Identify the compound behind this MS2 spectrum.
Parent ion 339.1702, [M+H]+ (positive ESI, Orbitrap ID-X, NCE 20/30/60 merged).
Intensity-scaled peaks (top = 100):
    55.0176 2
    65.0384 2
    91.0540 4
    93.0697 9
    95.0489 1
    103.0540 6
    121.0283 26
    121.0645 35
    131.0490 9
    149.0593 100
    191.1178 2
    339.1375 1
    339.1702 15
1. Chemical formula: C20H22N2O3
2. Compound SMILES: c1ccc(C(=O)Nc2ccc(C)c(N3CCCC3=O)c2)c(OCC)c1
